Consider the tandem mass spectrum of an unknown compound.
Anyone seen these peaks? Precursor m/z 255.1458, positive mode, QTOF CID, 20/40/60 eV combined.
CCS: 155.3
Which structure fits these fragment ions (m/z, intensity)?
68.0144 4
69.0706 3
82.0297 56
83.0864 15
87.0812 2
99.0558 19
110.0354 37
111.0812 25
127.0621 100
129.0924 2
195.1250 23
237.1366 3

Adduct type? [M+H]+
Formula: C11H18N4O3
Output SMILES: CCC(CC)(CC(=O)O)NC(=O)c1cn(C)nn1
